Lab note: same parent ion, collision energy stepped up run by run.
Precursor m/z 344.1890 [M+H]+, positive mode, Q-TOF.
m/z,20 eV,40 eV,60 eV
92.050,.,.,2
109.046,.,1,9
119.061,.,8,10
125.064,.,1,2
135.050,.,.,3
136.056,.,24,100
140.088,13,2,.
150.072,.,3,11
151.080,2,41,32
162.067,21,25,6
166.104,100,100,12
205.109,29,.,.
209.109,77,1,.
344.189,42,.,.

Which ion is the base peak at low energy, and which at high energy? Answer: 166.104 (C10H13FN+) and 136.056 (C8H7FN+), respectively.
Write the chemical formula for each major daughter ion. 209.109 C11H14FN2O+, 205.109 C10H13N4O+, 166.104 C10H13FN+, 162.067 C8H8N3O+, 151.080 C9H10FN+, 150.072 C9H9FN+, 140.088 C8H11FN+, 136.056 C8H7FN+. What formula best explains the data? C18H22FN5O. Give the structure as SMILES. c1(C(C)NC(=O)N2CCc3nccnc3C2)cc(F)ccc1N(C)C.
